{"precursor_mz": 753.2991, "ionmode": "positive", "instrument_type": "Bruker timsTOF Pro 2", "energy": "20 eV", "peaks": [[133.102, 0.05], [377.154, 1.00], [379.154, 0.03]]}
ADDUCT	[2M+H]+
FORMULA	C19H24N2O4S
FRAGMENTS	133.102 C10H13+
GROUPS	amide; sulfonamide; benzene ring; furan
SMILES	CNS(=O)(=O)c1cc(C(=O)N(Cc2ccc(C(C)C)cc2)C2CC2)co1
